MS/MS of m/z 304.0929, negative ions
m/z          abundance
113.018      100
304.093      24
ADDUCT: [M-H]-
CANDIDATE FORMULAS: C15H16FN3OS (+1.2 ppm), C11H19ClF3NO3 (-1.2 ppm), C7H20FN5O3S2 (+3.3 ppm); 46 CHNOPSFCl formulas within 10 ppm
FORMULA: C15H16FN3OS
FRAGMENTS: 113.018 C4H5N2S-
NAME: 1-(6-fluoro-1,2,3,4-tetrahydronaphthalen-1-yl)-3-(5-methyl-1,3-thiazol-2-yl)urea
SMILES: Cc1cnc(NC(=O)NC2CCCc3cc(F)ccc32)s1
INSTRUMENT: Bruker timsTOF Pro 2
COLLISION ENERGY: 20 eV
CCS: 176.2
